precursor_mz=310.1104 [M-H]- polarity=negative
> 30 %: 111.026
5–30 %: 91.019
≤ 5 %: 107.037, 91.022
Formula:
C15H18FNO5
Proposed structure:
CCC(Oc1ccccc1F)C(=O)N1CCOC(C(=O)O)C1
Substance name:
4-[2-(2-fluorophenoxy)butanoyl]morpholine-2-carboxylic acid
MS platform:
Bruker timsTOF Pro 2
Collision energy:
60 eV
Collision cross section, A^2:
170.0
